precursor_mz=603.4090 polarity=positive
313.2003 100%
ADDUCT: [2M+Na]+
NEUTRAL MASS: 290.2107
FORMULA: C16H26N4O
FRAGMENTS: 313.2003 C16H26N4NaO+
INSTRUMENT: Bruker timsTOF Pro 2
COLLISION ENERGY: 40 eV
CCS: 243.6
